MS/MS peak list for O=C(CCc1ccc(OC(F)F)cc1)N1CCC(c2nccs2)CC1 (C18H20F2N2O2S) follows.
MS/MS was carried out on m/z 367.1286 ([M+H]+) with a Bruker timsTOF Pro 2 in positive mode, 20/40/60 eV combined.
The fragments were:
169.080 100 C8H13N2S+
367.129 81 C18H21F2N2O2S+
152.053 29 C8H10NS+
107.050 26 C7H7O+
157.046 25 C8H7F2O+
167.064 17 C8H11N2S+
347.123 14 C18H20FN2O2S+
299.122 10 C17H19N2OS+
82.066 8 C5H8N+
126.038 6 C6H8NS+
86.006 5 C3H4NS+
171.063 5
121.065 4 C8H9O+
137.029 4 C7H7NS+
124.022 4 C6H6NS+
140.053 3 C7H10NS+
Ion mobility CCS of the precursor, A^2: 173.7
